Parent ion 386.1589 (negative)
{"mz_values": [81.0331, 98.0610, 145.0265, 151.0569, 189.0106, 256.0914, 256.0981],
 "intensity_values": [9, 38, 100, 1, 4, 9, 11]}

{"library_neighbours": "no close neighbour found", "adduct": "[M+HCOO]-", "neutral_mass": "341.1603", "formula": "C18H22F3NO2", "groups": "amide, benzene ring, trifluoromethyl", "smiles": "CC1CC1C(=O)NC(c1cccc(C(F)(F)F)c1)C1CCOCC1", "instrument": "Bruker timsTOF Pro 2", "collision_energy": "60 eV", "ccs": "203.4"}
